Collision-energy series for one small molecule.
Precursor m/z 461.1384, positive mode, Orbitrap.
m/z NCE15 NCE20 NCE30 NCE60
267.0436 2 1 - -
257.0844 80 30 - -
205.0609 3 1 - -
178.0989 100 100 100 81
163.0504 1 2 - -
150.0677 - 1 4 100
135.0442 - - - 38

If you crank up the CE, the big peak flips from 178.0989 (C11H14O2+) to 150.0677 (C9H10O2+).
PRECURSOR_TYPE: [M+H]+. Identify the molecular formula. C22H24N2O7S. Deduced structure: CCOc1cc(C(CS(C)(=O)=O)N2C(=O)c3cccc(NC(C)=O)c3C2=O)ccc1OC. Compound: Apremilast.
